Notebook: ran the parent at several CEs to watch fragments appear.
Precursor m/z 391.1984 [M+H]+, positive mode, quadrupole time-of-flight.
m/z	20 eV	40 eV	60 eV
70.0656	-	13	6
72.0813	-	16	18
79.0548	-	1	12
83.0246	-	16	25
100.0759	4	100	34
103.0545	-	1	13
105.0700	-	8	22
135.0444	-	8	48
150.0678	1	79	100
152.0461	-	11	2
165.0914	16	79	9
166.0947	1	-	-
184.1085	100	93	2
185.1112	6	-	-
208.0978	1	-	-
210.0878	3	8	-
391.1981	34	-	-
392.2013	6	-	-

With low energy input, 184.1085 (C8H14N3O2+) is the prominent product ion; with high energy input, 150.0678 (C7H8N3O+) is.
- MS2 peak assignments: 184.1085 C8H14N3O2+; 165.0914 C10H13O2+; 152.0461 C6H6N3O2+; 150.0678 C7H8N3O+; 135.0444 C8H7O2+; 105.0700 C8H9+; 103.0545 C8H7+; 100.0759 C5H10NO+
- Which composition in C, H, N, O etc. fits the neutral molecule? C19H26N4O5
- SMILES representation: COc1ccc(OC)c(CCNC(=O)N2CC(C)OC(c3nc(C)no3)C2)c1
